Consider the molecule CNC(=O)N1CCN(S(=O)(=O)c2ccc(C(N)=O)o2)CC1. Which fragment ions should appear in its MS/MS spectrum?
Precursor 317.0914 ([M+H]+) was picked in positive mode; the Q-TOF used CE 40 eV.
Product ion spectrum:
#            MZ           Int.
======================================
1            85.077       100
2            95.013       73
3            112.040      73
4            83.061       64
5            138.019      45
6            98.024       20
7            149.038      14
8            173.983      13
9            86.084       12
10           149.072      10
11           84.069       10
12           87.092       6
CCS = 161.7
